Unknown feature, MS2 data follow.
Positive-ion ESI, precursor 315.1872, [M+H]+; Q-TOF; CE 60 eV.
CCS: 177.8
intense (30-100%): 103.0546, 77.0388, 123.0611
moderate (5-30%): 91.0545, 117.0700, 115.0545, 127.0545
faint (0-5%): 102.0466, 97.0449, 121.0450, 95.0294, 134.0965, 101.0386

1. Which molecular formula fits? C19H23FN2O
2. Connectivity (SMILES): CC(c1ccccc1F)N(C)C(=O)CCC(N)c1ccccc1
